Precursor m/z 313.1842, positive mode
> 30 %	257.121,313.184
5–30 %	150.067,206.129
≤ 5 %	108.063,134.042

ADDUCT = [M+H]+
NEUTRAL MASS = 312.1762
CANDIDATE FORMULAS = C15H22F2N4O (+2.4 ppm), C13H27F2N2O2P (-2.9 ppm), C13H28O8 (-4.8 ppm), C14H24N4O4 (-9.1 ppm); 23 CHNOPSFCl formulas within 10 ppm
FORMULA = C15H22F2N4O
PRECURSOR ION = C15H23F2N4O+
FRAGMENTS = 257.121 C11H15F2N4O+, 206.129 C11H16N3O+, 150.067 C7H8N3O+, 108.063 C4H8F2N+
SMILES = CCC(C)n1ncc(NC(=O)N2CCC(F)(F)C2)c1C1CC1
INSTRUMENT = Bruker timsTOF Pro 2
COLLISION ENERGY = 20 eV
CCS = 176.2
